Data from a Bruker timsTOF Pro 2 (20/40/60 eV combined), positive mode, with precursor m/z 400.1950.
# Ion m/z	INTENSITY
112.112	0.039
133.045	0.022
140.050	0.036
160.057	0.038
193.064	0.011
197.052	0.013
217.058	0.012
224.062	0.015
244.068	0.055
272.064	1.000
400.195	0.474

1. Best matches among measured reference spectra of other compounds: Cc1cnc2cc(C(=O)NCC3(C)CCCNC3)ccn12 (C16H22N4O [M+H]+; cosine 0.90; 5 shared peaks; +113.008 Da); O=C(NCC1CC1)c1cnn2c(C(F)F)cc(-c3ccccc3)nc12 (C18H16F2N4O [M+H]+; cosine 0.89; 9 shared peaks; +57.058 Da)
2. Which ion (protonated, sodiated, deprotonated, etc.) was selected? [M+H]+
3. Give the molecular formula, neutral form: C21H23F2N5O
4. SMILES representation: O=C(NCCC1CCNCC1)c1cnn2c(C(F)F)cc(-c3ccccc3)nc12
